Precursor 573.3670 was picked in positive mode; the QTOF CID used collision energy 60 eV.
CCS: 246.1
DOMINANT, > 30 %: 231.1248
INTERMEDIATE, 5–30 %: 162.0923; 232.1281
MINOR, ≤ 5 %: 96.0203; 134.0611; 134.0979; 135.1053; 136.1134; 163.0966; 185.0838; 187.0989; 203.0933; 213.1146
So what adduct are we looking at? [2M+H]+
Proposed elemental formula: C16H22N4O
Which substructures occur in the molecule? amide; benzene ring
Top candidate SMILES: C(C)(C)(C)n1cnc(C(=O)N(CC)c2ccccc2C)n1
